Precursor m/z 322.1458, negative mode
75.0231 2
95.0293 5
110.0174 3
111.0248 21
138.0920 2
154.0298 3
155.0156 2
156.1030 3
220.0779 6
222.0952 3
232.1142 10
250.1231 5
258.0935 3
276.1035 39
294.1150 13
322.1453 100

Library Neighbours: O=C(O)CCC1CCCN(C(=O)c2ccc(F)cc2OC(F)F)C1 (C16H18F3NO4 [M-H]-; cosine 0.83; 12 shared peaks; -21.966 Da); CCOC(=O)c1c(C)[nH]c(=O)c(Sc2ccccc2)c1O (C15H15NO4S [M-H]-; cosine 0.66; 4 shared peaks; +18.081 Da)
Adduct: [M-H]-
Formula: C17H22FNO4
Precursor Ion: C17H21FNO4-
Neutral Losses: C2H4 (ethylene) to 294.1150, C2H6O (ethanol) to 276.1035
Smiles: CCOc1c(F)cccc1C(=O)N1CCCC(CCC(=O)O)C1
Name: 3-[1-(2-ethoxy-3-fluorobenzoyl)piperidin-3-yl]propanoic acid
Instrument: Bruker timsTOF Pro 2
Collision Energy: stepped 20/40/60 eV
Ccs: 185.0
